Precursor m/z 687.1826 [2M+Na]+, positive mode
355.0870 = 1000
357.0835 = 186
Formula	C14H21ClN2O3S
Precursor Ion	C28H42Cl2N4NaO6S2+
Instrument	Bruker timsTOF Pro 2
Collision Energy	40 eV
Ccs	263.2
